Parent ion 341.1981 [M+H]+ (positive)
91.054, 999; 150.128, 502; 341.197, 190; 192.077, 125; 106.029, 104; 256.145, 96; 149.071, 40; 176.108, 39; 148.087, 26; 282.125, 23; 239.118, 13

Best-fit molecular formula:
C19H24N4O2
Which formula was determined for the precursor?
C19H25N4O2+
Q: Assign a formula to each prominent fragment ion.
192.077 C9H10N3O2+; 150.128 C10H16N+; 91.054 C7H7+
functional_groups:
amide; urea; benzene ring; pyridine
Can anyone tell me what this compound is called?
N-(2-{[benzyl(propan-2-yl)carbamoyl]amino}ethyl)pyridine-3-carboxamide
Proposed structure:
C(c1ccccc1)N(C(=O)NCCNC(=O)c1cccnc1)C(C)C
Instrument:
Bruker timsTOF Pro 2
CE:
20 eV
CCS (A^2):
187.6
